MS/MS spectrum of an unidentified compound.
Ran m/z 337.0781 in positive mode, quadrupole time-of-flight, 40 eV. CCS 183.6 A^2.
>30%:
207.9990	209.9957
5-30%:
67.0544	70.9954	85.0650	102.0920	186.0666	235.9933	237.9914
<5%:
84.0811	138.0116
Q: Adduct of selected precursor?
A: [M+H]+
Q: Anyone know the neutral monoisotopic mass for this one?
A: 336.0699
Q: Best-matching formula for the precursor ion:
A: C16H18ClN2O2S+
Q: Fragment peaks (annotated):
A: 207.9990 C10H7ClNS+, 102.0920 C5H12NO+, 85.0650 C5H9O+
Q: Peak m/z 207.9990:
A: C10H7ClNS+
Q: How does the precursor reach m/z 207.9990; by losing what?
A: C6H11NO2
Q: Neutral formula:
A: C16H17ClN2O2S
Q: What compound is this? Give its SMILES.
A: O=C(Cc1csc(-c2ccc(Cl)cc2)n1)NCC1CCCO1
